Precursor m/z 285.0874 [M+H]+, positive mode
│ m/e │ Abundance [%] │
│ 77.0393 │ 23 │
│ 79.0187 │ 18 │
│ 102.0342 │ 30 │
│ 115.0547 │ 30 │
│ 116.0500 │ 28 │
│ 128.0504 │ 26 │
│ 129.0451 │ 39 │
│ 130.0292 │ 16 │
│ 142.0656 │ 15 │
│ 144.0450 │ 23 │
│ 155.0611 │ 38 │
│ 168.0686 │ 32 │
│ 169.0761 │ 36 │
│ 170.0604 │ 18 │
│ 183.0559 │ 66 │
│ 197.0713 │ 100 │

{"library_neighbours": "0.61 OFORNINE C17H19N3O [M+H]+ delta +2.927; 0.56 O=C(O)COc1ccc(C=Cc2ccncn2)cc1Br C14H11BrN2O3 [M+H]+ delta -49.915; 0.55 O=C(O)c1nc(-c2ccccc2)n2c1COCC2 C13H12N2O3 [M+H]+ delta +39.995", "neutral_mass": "284.0797", "formula": "C15H12N2O4", "groups": "ester; methoxy; benzene ring; furan; pyrimidine", "smiles": "COC(=O)c1ccc(Cc2nc3ccccc3c(=O)[nH]2)o1", "instrument": "Bruker timsTOF Pro 2", "collision_energy": "60 eV", "ccs": "162.2"}
